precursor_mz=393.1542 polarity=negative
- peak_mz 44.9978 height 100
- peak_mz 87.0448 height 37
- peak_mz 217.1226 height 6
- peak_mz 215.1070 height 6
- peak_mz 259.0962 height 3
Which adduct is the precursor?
[M+HCOO]-
Possible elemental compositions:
C11H27F2N4O2PS (-0.1 ppm), C19H24O6 (-3.7 ppm), C15H25F5OS (+3.9 ppm); 30 CHNOPSFCl formulas within 5 ppm
Elemental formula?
C19H24O6
Compute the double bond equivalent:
8
Biosynthetic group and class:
Terpenoids; Sesquiterpenoids
Putative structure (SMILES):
C=C1C(=O)OC2C=C(C)C(=O)C=CC(C)(O)CC(OC(=O)C(C)C)C12
Known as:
tagitinin C
Common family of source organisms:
Asteraceae
Instrument:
Orbitrap ID-X
Energy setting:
20% (normalized)
